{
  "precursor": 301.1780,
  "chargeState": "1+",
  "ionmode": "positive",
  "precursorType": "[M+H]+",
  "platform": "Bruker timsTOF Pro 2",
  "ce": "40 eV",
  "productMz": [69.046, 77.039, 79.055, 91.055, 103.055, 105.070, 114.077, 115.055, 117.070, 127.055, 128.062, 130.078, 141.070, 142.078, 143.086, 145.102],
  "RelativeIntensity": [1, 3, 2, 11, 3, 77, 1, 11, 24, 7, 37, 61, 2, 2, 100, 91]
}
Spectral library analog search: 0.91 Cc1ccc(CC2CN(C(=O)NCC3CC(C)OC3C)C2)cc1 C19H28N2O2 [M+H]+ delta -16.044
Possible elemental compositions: C14H24F4O2 (-1.7 ppm), C15H20N6O (+2.9 ppm), C14H25ClN4O (-3.2 ppm), C9H22F2N6O3 (-4.7 ppm), C19H24O3 (-6.1 ppm); 22 CHNOPSFCl formulas within 10 ppm
Top-ranked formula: C15H20N6O
Q: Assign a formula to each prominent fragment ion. 145.102 C11H13+; 143.086 C11H11+; 105.070 C8H9+
Which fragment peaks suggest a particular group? 91.055 = benzyl/tropylium; 77.039 = phenyl
Double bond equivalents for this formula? 9
Which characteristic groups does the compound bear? urea, benzene ring
Annotation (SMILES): Cc1ccc(CC2CN(C(=O)NCc3nnn(C)n3)C2)cc1
Can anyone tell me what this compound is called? N-[(2-methyl-2H-1,2,3,4-tetrazol-5-yl)methyl]-3-[(4-methylphenyl)methyl]azetidine-1-carboxamide
